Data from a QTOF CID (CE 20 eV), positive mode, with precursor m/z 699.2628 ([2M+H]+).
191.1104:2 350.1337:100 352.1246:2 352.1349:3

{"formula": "C17H20FN3O2S"}
